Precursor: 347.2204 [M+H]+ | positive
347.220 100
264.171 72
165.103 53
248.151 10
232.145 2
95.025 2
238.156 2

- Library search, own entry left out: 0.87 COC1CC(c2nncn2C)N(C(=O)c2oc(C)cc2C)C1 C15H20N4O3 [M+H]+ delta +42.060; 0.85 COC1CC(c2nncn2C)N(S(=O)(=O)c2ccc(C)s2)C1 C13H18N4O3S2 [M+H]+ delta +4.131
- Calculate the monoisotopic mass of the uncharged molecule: 346.2117
- Candidate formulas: C17H26N6O2 (+4.0 ppm), C22H26N4 (-7.6 ppm), C19H35FS2 (-9.5 ppm); 27 CHNOPSFCl formulas within 10 ppm
- Chemical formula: C17H26N6O2
- Determine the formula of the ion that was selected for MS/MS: C17H27N6O2+
- 2D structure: C(CC)(CC)n1ccc(C(=O)N2CC(OC)CC2c2nncn2C)n1
- Which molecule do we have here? 3-[(2S,4R)-4-methoxy-1-[1-(pentan-3-yl)-1H-pyrazole-3-carbonyl]pyrrolidin-2-yl]-4-methyl-4H-1,2,4-triazole
- Instrument: Bruker timsTOF Pro 2
- CE: 20 eV
